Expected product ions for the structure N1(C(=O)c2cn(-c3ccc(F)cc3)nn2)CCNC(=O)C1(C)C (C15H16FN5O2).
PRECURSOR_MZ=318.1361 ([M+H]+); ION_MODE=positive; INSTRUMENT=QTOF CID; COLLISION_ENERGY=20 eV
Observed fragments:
(79.004,0.05) [C4HNO+] (111.092,0.12) [C6H11N2+] (112.075,0.32) [C6H10NO+] (134.042,0.05) (151.088,0.13) (156.085,0.06) (162.036,0.95) (164.052,0.15) (204.094,0.10) (205.077,0.10) (232.099,0.21) [C11H11FN5+] (233.083,0.39) [C11H10FN4O+] (275.095,0.43) [C13H12FN4O2+] (290.143,1.00) [C14H17FN5O+] (294.040,0.05) (318.136,0.13) [C15H17FN5O2+]
